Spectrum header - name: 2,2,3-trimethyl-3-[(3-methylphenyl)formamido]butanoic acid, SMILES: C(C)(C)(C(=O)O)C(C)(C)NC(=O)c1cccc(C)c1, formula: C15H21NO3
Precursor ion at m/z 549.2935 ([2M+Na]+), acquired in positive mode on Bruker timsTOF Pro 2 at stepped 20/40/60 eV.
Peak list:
158.0582(0.09)  229.0841(0.03)  286.1424(1.00)
